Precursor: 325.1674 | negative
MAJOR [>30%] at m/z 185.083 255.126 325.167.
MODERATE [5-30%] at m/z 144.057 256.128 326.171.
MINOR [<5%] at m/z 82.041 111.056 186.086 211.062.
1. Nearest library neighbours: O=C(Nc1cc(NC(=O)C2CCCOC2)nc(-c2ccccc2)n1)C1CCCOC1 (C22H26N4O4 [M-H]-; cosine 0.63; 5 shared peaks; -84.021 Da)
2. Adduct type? [M-H]-
3. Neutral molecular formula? C18H22N4O2
4. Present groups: amide, benzene ring, pyrimidine
5. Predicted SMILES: C(C)CC(=O)Nc1cc(NC(=O)CCC)nc(-c2ccccc2)n1
6. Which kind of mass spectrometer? Bruker timsTOF Pro 2
7. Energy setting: stepped 20/40/60 eV
8. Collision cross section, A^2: 187.7
